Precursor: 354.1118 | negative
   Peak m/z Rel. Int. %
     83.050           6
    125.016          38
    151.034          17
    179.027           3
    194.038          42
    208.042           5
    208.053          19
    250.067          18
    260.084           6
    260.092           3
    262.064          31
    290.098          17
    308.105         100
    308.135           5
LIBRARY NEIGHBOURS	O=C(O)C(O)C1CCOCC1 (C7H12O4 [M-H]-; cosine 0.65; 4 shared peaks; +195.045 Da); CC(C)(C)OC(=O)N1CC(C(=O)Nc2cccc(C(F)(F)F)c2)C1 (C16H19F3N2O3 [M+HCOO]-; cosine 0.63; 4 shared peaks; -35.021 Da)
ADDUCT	[M+HCOO]-
FORMULA	C16H20ClNO3
RDBE	7
SMILES	O=C(NCC1(O)CCOCC1)C1CC1c1ccccc1Cl
INSTRUMENT	Bruker timsTOF Pro 2
COLLISION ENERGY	40 eV
CCS	184.8
